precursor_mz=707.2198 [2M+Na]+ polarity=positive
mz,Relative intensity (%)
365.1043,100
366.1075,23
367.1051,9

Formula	C17H18N4O2S
Instrument	Bruker timsTOF Pro 2
Collision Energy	40 eV
Ccs	270.4
